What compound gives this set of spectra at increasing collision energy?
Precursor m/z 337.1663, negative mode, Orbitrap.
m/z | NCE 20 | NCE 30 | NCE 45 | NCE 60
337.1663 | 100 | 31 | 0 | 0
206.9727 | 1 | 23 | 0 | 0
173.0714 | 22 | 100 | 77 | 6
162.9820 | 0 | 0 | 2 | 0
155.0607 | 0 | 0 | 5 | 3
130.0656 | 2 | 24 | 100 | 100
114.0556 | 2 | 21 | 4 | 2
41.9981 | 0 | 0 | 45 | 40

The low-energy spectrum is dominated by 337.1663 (C19H21N4O2-), the high-energy spectrum by 130.0656 (C9H8N-).
1. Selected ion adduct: [M-H]-
2. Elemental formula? C19H22N4O2
3. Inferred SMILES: Cc1ccc2[nH]c(C(=O)NC3CCCc4c3cnn4CCO)cc2c1
